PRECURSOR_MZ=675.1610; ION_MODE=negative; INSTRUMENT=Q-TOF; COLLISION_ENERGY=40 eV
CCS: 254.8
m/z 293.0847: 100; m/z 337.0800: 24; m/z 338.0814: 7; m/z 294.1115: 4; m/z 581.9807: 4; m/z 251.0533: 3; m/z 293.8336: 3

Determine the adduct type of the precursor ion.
[2M-H]-
Formula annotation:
C17H14N4O2S
